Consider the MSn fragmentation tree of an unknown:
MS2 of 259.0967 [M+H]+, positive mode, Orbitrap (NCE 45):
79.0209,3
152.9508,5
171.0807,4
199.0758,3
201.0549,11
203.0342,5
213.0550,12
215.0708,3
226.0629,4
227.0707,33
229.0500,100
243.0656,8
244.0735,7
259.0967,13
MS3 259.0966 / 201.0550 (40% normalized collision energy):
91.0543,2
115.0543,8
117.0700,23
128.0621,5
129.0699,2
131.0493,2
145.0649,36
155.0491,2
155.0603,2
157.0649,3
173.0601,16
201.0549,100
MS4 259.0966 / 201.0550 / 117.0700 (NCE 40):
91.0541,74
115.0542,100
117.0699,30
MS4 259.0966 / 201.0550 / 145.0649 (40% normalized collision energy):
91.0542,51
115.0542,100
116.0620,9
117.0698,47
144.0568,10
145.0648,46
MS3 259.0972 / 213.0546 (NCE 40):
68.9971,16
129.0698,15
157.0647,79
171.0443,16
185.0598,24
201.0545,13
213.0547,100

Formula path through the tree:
C15H15O4+, minus C3H6O gives C12H9O3+, minus C2O2 gives C10H9O+
C15H15O4+, minus C2H6O gives C13H9O3+
- So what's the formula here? C15H14O4
- Which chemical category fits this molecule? Coumarins and derivatives / Pyranocoumarins
- What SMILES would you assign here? COc1c2c(cc3oc(=O)ccc13)OC(C)(C)C=C2
- Known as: Xanthoxyletin
